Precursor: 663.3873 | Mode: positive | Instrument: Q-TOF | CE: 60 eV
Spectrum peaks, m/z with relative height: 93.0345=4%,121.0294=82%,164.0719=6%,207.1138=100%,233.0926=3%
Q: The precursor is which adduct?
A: [2M+H]+
Q: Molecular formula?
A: C18H25N3O3
Q: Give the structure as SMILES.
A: O=C(NCC1CCCC1)N1CCN(C(=O)c2cccc(O)c2)CC1
